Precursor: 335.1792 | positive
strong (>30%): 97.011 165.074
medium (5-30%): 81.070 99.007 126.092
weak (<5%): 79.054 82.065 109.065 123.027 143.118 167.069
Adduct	[M+H]+
Candidate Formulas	C11H26N8S2 (-0.8 ppm), C18H26N2O2S (+1.3 ppm), C12H26ClF3N4O (-8.4 ppm); 39 CHNOPSFCl formulas within 10 ppm
Formula	C18H26N2O2S
Fragments	165.074 C10H13S+, 97.011 C5H5S+, 81.070 C6H9+
Smiles	NC(=O)CC1CCN(C(=O)C2(c3cccs3)CCCCC2)CC1
Instrument	Bruker timsTOF Pro 2
Collision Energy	40 eV
Ccs	176.0
